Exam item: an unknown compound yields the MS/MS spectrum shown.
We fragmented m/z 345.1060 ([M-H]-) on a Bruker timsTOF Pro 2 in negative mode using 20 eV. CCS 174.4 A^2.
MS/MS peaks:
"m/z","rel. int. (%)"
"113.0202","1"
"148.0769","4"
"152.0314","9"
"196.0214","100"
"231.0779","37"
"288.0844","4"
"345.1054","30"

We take [M-H]-, so the intact neutral weighs 345.1060 + 1.0073 = 346.1133 Da.
Taking C18H16F2N2O3 from the 87 candidates at 10 ppm (+1.1 ppm error, RDBE 11).
Fragments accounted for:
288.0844 C16H12F2NO2-, loss of C2H3NO
231.0779 C12H11N2O3-, loss of C6H4F2
196.0214 C9H4F2NO2-, loss of C9H11NO
152.0314 C8H4F2N-, loss of C10H11NO3
148.0769 C9H10NO-, loss of C9H5F2NO2
Solution: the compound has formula C18H16F2N2O3 and SMILES c1c(F)cc(C(=O)NCC(=O)N(C)c2ccc3c(c2)CCO3)cc1F.
